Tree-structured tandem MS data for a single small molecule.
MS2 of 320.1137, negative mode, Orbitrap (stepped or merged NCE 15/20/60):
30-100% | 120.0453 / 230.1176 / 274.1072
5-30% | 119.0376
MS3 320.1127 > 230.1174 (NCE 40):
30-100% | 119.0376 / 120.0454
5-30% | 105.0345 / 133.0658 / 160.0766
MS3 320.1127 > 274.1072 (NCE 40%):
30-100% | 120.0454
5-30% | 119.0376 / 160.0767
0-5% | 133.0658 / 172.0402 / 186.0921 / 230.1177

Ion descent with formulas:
C16H18NO6- -(C2H2O4)-> C14H16NO2-
C16H18NO6- -(CH2O2)-> C15H16NO4-
Ion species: [M+HCOO]-
Best-fit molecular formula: C15H17NO4
Resolved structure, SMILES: C(C)(O)C=CC1OC(=O)CC1Nc1ccc(C=O)cc1
So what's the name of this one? Obscurolide A2
